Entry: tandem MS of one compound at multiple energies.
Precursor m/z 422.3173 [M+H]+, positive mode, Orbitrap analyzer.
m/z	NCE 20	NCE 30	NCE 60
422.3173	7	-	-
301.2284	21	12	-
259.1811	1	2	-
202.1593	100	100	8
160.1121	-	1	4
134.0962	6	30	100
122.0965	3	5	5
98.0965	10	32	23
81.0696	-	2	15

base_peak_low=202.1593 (C14H20N+); base_peak_high=134.0962 (C9H12N+)
Assign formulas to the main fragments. 301.2284 C19H29N2O+; 202.1593 C14H20N+; 134.0962 C9H12N+; 98.0965 C6H12N+; 81.0696 C6H9+
From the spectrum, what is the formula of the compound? C27H39N3O
How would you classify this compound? Benzenoids > Benzene and substituted derivatives > N-phenylureas
What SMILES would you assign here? CC(C)c1cccc(C(C)C)c1NC(=O)NCC1(c2ccc(N(C)C)cc2)CCCC1
Compound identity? Nevanimibe
